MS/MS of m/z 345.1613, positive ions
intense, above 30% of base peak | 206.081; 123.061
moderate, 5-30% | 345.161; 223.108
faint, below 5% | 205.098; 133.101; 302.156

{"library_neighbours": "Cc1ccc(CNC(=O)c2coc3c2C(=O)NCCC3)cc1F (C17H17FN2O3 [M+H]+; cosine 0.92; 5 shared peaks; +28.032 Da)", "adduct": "[M+H]+", "neutral_mass": "344.1536", "formula": "C19H21FN2O3", "fragments": "223.108 C11H15N2O3+; 206.081 C11H12NO3+; 123.061 C8H8F+", "smiles": "Cc1ccc(CNC(=O)c2coc3c2C(=O)NCC(C)(C)C3)cc1F", "instrument": "Orbitrap ID-X", "collision_energy": "NCE 30%"}
